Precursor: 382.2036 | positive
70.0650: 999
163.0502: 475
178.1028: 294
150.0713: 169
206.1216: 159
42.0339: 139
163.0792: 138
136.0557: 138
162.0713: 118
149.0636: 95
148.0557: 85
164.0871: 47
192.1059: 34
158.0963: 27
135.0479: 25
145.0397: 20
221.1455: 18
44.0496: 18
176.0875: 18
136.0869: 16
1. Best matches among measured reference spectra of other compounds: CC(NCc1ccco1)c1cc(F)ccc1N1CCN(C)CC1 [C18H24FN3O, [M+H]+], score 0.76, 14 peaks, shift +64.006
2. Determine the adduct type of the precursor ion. [M+H]+
3. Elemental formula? C21H24FN5O
4. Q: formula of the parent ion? C21H25FN5O+
5. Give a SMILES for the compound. n12ccccc1nc(C(=O)NC(C)c1cc(F)ccc1N1CCN(C)CC1)c2
6. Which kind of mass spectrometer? Orbitrap ID-X
7. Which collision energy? 60% (normalized)
